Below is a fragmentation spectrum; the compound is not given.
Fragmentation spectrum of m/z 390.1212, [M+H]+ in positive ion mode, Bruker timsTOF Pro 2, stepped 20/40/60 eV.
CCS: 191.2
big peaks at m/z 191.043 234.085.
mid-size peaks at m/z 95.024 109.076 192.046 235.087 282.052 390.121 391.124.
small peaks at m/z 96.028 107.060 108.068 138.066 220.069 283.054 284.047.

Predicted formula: C15H18F3N5O2S
Detected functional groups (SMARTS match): amide, pyrazole, trifluoromethyl
Deduced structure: Cn1cc(C2CS(=O)CCN2C(=O)c2cnn(CCC(F)(F)F)c2)cn1
So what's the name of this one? 3-(1-methyl-1H-pyrazol-4-yl)-4-[1-(3,3,3-trifluoropropyl)-1H-pyrazole-4-carbonyl]-1lambda4-thiomorpholin-1-one
